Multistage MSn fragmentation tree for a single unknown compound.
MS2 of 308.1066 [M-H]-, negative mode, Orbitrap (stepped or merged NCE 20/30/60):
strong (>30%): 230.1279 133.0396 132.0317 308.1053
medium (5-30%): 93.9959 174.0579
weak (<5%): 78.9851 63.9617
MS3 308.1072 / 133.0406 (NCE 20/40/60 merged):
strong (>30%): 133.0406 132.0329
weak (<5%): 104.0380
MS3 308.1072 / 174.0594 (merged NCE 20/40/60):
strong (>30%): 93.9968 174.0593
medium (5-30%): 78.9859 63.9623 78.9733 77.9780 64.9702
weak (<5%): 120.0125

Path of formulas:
C14H18N3O3S-, minus C7H13NO2S gives C7H5N2O-
C14H18N3O3S-, minus C7H6N2O gives C7H12NO2S-
Formula	C14H19N3O3S
Smiles	CS(=O)(=O)N1CCC(CNc2nc3ccccc3o2)CC1
